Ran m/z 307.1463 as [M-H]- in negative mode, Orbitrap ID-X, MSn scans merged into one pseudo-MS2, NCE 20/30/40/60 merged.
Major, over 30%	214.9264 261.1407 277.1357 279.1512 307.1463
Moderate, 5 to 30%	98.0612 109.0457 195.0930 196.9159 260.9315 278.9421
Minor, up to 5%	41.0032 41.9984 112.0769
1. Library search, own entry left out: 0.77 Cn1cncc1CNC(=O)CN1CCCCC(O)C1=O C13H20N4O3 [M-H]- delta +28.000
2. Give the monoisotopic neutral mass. 308.1536
3. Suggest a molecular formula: C16H21FN2O3
4. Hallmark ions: 41.9984 = cyanate
5. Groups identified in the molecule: amide; lactam; alcohol; benzene ring; aryl fluoride
6. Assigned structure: C(=O)(CN1CCCCC(O)C1=O)NCc1ccc(C)c(F)c1
